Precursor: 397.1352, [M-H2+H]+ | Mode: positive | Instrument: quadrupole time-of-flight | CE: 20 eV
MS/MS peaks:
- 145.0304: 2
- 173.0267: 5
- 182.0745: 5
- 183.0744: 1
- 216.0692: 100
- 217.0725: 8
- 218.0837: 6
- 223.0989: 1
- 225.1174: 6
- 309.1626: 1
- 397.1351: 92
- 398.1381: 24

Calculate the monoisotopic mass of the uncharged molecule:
398.1431
Formula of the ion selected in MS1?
C19H26ClN2O3S+
Which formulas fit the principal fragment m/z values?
218.0837 C9H16NO3S+; 216.0692 C9H14NO3S+; 173.0267 C7H9O3S+
State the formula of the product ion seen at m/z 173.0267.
C7H9O3S+
What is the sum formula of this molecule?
C19H27ClN2O3S
SMILES:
CC1(C)CN(c2ccc(Cl)cc2)CCN1C(=O)CC1CCCS(=O)(=O)C1
Compound:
3-{2-[4-(4-chlorophenyl)-2,2-dimethylpiperazin-1-yl]-2-oxoethyl}-1lambda6-thiane-1,1-dione
